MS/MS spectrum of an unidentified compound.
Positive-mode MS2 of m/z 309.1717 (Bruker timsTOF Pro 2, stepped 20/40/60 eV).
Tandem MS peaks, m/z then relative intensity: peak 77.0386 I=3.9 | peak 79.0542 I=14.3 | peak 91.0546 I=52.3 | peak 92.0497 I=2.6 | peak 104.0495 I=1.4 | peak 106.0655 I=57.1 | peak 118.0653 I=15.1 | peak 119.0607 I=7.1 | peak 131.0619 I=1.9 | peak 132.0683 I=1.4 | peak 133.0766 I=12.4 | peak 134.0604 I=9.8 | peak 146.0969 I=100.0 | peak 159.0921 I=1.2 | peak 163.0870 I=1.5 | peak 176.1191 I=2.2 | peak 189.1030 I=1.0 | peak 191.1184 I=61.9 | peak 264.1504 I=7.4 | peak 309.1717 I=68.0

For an [M+H]+ ion, the uncharged species has mass 309.1717 - 1.0073 = 308.1644 Da.
The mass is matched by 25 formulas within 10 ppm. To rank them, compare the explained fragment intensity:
C18H20N4O +2.3 ppm, 99%
C15H21FN4O2 -1.4 ppm, 98%
C16H25N2O2P -3.1 ppm, 97%
C17H25ClN2O -3.6 ppm, 97%
C15H24N4OS -8.6 ppm, 97%
Looks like C18H20N4O is the answer: fragments fit, +2.3 ppm, RDBE 11.
Can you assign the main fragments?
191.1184 C11H15N2O+, loss of C7H6N2
146.0969 C10H12N+, loss of C8H9N3O
133.0766 C8H9N2+, loss of C10H12N2O
118.0653 C8H8N+, loss of C10H13N3O
106.0655 C7H8N+, loss of C11H13N3O
91.0546 C7H7+, loss of C11H14N4O; benzyl/tropylium
79.0542 C6H7+, loss of C12H14N4O
Output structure NC(=O)C(NCCCn1cnc2ccccc21)c1ccccc1, formula C18H20N4O.
